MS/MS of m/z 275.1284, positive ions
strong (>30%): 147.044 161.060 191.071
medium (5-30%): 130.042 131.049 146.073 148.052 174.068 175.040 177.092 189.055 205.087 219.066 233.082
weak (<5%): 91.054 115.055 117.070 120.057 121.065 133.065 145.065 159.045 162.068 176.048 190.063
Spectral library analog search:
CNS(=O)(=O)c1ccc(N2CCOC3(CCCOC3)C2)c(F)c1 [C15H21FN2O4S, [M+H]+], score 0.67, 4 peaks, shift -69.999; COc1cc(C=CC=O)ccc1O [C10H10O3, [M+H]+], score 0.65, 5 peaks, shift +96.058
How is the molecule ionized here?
[M+H]+
Formulas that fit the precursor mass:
C11H21F3O2S (-1.1 ppm), C7H20FN4O4P (+1.8 ppm), C16H18O4 (+2.2 ppm), C17H14N4 (-2.6 ppm); 10 CHNOPSFCl formulas within 5 ppm
Give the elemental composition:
C16H18O4
Which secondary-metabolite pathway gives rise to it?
Shikimates and Phenylpropanoids / Coumarins
Molecular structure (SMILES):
C=CC(C)(C)c1cc2cc(OC)c(OC)cc2oc1=O
Proposed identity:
Rutacultin
Instrument:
Orbitrap ID-X
Collision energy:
60% (normalized)
